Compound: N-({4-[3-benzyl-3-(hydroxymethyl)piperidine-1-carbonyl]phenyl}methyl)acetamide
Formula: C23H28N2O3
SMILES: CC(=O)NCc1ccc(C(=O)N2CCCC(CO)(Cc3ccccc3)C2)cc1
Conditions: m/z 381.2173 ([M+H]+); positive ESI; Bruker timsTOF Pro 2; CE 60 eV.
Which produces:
+++ over 30%: 176.071 [C10H10NO2+],134.061 [C8H8NO+],106.065 [C7H8N+],89.039 [C7H5+] | ++ 5 to 30%: 148.076 [C9H10NO+],116.050 [C8H6N+],105.034 [C7H5O+],79.054 [C6H7+]
Ion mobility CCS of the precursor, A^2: 198.8
